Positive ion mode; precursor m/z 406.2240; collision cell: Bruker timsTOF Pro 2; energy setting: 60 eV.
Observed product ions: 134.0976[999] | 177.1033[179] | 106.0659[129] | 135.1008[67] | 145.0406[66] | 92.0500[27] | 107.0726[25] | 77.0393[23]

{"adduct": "[M+H]+", "precursor_ion": "C23H28N5O2+", "fragments": "177.1033 C10H13N2O+; 134.0976 C9H12N+; 106.0659 C7H8N+", "diagnostic_ions": "77.0393 = phenyl", "formula": "C23H27N5O2", "smiles": "Cc1cccc(CCCNC(=O)N2CCC(c3nc(-c4ccccc4)no3)CC2)n1"}
